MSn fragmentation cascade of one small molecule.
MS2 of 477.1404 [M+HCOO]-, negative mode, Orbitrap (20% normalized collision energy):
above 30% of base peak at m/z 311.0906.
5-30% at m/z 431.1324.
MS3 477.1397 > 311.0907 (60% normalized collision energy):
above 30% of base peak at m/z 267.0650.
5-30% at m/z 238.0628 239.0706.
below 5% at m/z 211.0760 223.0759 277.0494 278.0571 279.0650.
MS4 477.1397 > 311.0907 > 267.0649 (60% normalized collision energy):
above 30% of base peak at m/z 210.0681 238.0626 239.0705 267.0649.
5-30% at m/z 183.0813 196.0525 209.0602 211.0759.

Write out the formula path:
C23H25O11- -(C5H10O6)-> C18H15O5- -(C2H4O)-> C16H11O4-
{"formula": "C22H24O9", "class": "Benzenoids / Anthracenes", "smiles": "COc1c(O)ccc2c1C(=O)c1c(O)cc(C)cc1C2C1OC(CO)C(O)C(O)C1O", "name": "Homonataloin B"}
